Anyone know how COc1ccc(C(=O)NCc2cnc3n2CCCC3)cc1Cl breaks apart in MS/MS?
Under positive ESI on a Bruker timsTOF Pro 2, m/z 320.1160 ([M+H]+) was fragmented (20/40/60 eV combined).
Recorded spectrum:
strong (>30%): 135.092 [C8H11N2+] 320.117 [C16H19ClN3O2+]
medium (5-30%): 123.092 [C7H11N2+] 150.103 [C8H12N3+] 169.006 [C8H6ClO2+] 305.093 [C15H16ClN3O2+]
weak (<5%): 107.061 [C6H7N2+] 111.000 [C6H4Cl+] 122.074 125.987 270.124 [C15H16N3O2+]
Collision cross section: 182.0
